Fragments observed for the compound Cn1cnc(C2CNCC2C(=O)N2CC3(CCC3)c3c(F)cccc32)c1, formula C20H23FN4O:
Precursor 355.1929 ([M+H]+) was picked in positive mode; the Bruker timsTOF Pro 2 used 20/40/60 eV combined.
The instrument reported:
LOW ABUNDANCE, below 5%:
83.061; 106.066; 124.088
LESS ABUNDANT, 5-30%:
94.066; 95.061; 108.081; 109.077; 120.068; 121.076; 133.076; 149.071; 150.103; 161.071
ABUNDANT, above 30% of base peak:
135.092; 178.098; 355.193
